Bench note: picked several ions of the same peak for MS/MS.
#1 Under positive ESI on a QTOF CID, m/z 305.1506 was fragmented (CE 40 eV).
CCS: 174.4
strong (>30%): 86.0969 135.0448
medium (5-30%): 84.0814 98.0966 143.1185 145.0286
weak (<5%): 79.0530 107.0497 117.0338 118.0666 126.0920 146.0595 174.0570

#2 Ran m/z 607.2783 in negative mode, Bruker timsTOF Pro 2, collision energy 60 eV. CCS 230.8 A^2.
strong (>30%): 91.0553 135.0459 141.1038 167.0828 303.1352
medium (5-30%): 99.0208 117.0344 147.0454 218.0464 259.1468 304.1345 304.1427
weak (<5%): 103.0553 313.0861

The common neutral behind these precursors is 304.1433 from 305.1506 as [M+H]+; 304.1428 from 607.2783 as [2M-H]-.
Q: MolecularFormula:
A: C16H20N2O4
Q: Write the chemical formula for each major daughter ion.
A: from the [2M-H]- precursor, 303.1352 C16H19N2O4-, 167.0828 C8H11N2O2-, 141.1038 C7H13N2O-, 135.0459 C8H7O2-, 91.0553 C7H7-
Q: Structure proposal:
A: O=C(Cc1cccc(C(=O)O)c1)NCC(=O)N1CCCCC1
